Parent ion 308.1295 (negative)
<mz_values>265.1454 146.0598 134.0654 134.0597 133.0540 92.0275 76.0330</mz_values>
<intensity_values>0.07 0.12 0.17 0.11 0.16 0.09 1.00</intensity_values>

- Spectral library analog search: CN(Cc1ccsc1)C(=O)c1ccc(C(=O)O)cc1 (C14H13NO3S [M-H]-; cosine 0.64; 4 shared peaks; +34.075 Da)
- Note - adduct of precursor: [M-H]-
- Possible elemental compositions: C19H19NO3 (+0.9 ppm), C11H20F5NO3 (+1.4 ppm), C14H19F4NO2 (+5.1 ppm), C12H24NO6P (+8.6 ppm), C17H18F3NO (+8.8 ppm); 32 CHNOPSFCl formulas within 10 ppm
- What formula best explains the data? C19H19NO3
- Annotation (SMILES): CN(C(=O)c1ccc(C(=O)O)cc1)C1CCc2ccccc2C1
- Instrument: Bruker timsTOF Pro 2
- Energy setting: 60 eV
- Collision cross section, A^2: 189.0
